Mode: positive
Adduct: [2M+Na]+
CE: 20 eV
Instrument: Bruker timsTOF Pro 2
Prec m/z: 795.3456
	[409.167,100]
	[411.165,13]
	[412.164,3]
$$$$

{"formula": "C20H26N4O2S"}
